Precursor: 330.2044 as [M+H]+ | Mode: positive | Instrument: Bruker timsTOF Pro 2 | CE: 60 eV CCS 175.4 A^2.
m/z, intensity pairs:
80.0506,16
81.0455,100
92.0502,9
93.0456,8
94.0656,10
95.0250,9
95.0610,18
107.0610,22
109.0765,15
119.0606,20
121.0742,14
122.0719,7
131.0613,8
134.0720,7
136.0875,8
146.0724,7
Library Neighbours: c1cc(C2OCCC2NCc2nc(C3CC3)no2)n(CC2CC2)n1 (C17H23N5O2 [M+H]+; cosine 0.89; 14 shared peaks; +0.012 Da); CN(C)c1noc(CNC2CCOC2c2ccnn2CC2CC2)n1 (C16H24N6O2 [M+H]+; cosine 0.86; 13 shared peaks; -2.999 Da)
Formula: C16H23N7O
Smiles: c1cc(C2OCCC2NCc2nnnn2C2CC2)n(CC2CC2)n1
